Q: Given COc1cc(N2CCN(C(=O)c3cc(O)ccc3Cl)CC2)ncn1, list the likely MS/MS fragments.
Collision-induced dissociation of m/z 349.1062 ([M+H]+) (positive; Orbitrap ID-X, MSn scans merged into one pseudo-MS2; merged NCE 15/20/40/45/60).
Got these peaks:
70.065  3 / 72.984  6 / 98.999  9 / 109.028  3 / 110.036  3 / 136.050  4 / 145.005  6 / 150.066  3 / 152.082  6 / 154.989  100 / 224.047  14 / 349.106  82
